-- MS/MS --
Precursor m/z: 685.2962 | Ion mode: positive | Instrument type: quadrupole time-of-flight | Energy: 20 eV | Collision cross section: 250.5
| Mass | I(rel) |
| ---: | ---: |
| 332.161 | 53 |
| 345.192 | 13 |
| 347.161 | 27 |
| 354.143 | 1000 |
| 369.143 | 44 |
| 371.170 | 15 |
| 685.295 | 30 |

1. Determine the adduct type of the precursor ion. [2M+Na]+
2. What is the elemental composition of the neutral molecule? C17H21N3O4
3. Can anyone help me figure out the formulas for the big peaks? 354.143 C17H21N3NaO4+
